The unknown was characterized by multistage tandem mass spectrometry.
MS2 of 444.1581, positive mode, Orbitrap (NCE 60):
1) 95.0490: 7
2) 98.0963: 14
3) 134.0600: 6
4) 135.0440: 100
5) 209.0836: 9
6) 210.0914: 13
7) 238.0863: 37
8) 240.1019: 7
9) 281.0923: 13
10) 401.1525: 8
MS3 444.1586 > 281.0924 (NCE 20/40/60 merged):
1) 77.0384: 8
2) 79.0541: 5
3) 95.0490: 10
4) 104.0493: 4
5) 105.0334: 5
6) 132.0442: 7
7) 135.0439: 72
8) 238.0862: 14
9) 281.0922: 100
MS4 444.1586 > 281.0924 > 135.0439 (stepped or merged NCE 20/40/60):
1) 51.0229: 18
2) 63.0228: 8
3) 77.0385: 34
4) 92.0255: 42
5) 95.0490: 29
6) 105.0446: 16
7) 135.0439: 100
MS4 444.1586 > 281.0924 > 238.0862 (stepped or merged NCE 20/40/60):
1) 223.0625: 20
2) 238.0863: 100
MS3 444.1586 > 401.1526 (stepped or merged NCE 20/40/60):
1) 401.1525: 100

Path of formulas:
C22H26N3O5S+ -(C6H13NO2S)-> C16H13N2O3+ -(CHNO)-> C15H12NO2+
C22H26N3O5S+ -(CHNO)-> C21H25N2O4S+
Name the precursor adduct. [M+H]+. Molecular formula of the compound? C22H25N3O5S. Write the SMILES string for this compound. S(=O)(=O)(c1cc(-c2nnc(-c3ccccc3OC)o2)ccc1OC)N1CCCCCC1. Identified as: 1-{2-METHOXY-5-[5-(2-METHOXYPHENYL)-1,3,4-OXADIAZOL-2-YL]BENZENESULFONYL}AZEPANE.
